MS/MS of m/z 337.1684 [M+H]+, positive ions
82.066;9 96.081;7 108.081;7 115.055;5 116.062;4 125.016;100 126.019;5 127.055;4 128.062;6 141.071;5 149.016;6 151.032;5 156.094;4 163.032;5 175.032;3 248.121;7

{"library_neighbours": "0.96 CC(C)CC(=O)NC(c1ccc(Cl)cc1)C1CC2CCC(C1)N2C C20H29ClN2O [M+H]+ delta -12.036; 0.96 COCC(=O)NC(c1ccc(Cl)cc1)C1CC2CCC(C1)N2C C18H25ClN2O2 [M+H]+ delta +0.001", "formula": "C18H25ClN2O2", "precursor_ion": "C18H26ClN2O2+", "fragments": "248.121 C15H19ClN+, 149.016 C9H6Cl+, 128.062 C10H8+, 125.016 C7H6Cl+, 115.055 C9H7+, 108.081 C7H10N+, 96.081 C6H10N+, 82.066 C5H8N+", "smiles": "CC(O)C(=O)NC(c1ccc(Cl)cc1)C1CC2CCC(C1)N2C", "instrument": "Bruker timsTOF Pro 2", "collision_energy": "60 eV", "ccs": "181.8"}
